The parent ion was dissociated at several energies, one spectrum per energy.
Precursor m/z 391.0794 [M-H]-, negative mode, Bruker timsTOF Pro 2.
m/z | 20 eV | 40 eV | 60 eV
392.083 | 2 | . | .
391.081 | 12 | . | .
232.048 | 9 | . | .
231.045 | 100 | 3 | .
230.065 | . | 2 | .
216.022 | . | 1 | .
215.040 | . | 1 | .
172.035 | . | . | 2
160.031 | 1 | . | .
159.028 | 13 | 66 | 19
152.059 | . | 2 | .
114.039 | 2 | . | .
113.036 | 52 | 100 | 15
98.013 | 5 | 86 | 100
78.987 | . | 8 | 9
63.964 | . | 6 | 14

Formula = C18H20N2O4S2
Smiles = CN(CC(=O)NC1CCS(=O)(=O)C1)C(=O)c1ccc(-c2ccccc2)s1
Name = N-(1,1-dioxo-1lambda6-thiolan-3-yl)-2-[N-methyl-1-(5-phenylthiophen-2-yl)formamido]acetamide
